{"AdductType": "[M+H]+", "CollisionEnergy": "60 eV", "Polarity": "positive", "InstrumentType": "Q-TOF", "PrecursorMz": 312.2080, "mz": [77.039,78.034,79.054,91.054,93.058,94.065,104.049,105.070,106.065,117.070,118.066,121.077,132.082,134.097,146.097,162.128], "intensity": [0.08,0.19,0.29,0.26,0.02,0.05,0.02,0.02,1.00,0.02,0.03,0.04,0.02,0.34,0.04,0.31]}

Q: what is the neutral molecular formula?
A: C19H25N3O
Q: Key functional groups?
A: amide; tertiary amine; benzene ring; pyridine
Q: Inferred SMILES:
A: CCN(CC)C(C(=O)NCCc1ccccn1)c1ccccc1
